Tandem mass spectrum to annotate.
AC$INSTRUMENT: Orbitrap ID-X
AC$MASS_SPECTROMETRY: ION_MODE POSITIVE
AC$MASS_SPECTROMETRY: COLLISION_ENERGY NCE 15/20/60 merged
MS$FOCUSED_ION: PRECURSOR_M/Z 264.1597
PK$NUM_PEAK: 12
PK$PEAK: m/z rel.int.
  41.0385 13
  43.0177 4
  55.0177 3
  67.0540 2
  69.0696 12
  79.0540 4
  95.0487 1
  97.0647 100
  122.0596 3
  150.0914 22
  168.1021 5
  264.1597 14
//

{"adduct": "[M+H]+", "precursor_ion": "C15H22NO3+", "fragments": "150.0914 C9H12NO+; 97.0647 C6H9O+; 41.0385 C3H5+", "formula": "C15H21NO3", "smiles": "COc1cc(CCO)ccc1NC(=O)C1CC1(C)C"}
